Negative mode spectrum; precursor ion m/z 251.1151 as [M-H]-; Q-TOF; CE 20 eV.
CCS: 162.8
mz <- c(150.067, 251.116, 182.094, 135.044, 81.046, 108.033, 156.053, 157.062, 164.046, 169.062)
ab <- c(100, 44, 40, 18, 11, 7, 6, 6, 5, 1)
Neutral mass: 252.1222
Deduce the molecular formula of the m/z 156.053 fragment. C6H8N2O3-
Elemental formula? C11H16N4O3
Top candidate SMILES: COCCN1CN(C(=O)c2cc(C)n[nH]2)CC1=O
